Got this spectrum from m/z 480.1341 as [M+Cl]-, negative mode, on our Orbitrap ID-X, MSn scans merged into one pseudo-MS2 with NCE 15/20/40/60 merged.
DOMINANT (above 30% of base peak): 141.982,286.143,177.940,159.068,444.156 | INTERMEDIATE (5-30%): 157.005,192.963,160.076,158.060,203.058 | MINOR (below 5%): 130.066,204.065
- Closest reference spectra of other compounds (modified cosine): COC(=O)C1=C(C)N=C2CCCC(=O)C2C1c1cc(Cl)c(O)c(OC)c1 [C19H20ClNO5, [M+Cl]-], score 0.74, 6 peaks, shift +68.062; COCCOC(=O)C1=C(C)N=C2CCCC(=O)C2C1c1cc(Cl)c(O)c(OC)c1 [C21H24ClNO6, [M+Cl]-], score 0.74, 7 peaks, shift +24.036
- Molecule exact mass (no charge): 445.1656
- Elemental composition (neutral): C24H28ClNO5
- Assign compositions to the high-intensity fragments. 444.156 C24H27ClNO5-, 159.068 C10H9NO-, 157.005 C7H6ClO2-
- Contained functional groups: ester, ketone, phenol, methoxy, benzene ring, aryl chloride
- What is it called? cyclohexyl 4-(3-chloro-4-hydroxy-5-methoxyphenyl)-2-methyl-5-oxo-1,4,5,6,7,8-hexahydroquinoline-3-carboxylate
- Enter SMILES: COc1cc(C2C(C(=O)OC3CCCCC3)=C(C)NC3=C2C(=O)CCC3)cc(Cl)c1O
